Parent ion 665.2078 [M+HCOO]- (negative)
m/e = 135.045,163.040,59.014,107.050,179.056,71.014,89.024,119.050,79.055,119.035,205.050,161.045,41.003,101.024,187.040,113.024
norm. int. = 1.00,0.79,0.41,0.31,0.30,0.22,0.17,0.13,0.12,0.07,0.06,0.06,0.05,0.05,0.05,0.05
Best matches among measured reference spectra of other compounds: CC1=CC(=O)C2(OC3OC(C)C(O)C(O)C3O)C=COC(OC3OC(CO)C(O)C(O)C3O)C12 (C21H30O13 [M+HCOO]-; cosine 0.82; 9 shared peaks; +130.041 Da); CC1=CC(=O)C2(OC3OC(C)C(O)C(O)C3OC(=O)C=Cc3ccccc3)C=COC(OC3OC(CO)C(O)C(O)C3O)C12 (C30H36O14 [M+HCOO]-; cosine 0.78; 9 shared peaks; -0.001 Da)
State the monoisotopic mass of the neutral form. 620.2105
State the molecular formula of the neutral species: C30H36O14
Best-matching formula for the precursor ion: C31H37O16-
Instrument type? Orbitrap ID-X, MSn scans merged into one pseudo-MS2
Energy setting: merged NCE 15/20/40/60
